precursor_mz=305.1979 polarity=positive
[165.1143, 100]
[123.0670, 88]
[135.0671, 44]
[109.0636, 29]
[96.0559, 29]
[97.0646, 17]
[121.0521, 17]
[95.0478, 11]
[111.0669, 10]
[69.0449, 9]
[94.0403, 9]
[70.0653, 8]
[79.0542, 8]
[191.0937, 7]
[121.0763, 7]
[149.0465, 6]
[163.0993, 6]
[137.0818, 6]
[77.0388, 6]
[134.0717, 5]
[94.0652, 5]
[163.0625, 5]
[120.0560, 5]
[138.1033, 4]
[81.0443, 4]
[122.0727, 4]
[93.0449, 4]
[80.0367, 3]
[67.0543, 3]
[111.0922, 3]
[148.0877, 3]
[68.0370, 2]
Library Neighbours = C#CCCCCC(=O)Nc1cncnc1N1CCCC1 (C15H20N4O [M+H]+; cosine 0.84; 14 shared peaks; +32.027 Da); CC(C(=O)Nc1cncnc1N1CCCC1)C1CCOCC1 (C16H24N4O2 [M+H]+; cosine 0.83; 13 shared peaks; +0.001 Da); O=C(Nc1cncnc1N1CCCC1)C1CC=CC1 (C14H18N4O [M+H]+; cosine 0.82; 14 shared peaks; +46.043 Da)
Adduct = [M+H]+
Formula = C16H24N4O2
Fragments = 165.1143 C8H13N4+, 135.0671 C6H7N4+, 123.0670 C5H7N4+, 121.0521 C5H5N4+, 109.0636 C7H9O+, 97.0646 C6H9O+, 96.0559 C4H6N3+, 95.0478 C6H7O+
Smiles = O=C(CCC1CCCOC1)Nc1cncnc1N1CCCC1
Name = 3-(oxan-3-yl)-N-[4-(pyrrolidin-1-yl)pyrimidin-5-yl]propanamide
Instrument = Bruker timsTOF Pro 2
Collision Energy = 60 eV
Ccs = 173.7
